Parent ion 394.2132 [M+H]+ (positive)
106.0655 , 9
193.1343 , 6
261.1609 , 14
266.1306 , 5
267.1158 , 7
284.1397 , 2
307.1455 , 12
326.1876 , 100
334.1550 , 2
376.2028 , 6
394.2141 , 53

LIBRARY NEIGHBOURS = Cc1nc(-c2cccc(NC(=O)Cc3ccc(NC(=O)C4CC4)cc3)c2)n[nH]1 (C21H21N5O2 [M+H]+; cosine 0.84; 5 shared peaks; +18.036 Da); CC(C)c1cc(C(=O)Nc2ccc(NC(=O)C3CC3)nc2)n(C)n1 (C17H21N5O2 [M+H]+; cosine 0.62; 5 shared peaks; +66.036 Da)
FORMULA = C23H27N3O3
FRAGMENTS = 326.1876 C19H24N3O2+, 307.1455 C19H19N2O2+, 106.0655 C7H8N+
SMILES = CC(C)NC(=O)Cc1ccc(NC(=O)Cc2ccc(NC(=O)C3CC3)cc2)cc1
INSTRUMENT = Bruker timsTOF Pro 2
COLLISION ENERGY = 20 eV
CCS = 194.9
